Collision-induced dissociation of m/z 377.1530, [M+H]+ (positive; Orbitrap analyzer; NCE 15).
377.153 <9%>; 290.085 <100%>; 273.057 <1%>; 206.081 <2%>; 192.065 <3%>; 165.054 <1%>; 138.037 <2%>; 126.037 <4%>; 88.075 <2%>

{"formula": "C19H24N2O4S", "neutral_losses": "C4H9NO (morpholine) to 290.085", "smiles": "COc1cccc(OCC(=O)NCC(c2cccs2)N2CCOCC2)c1"}
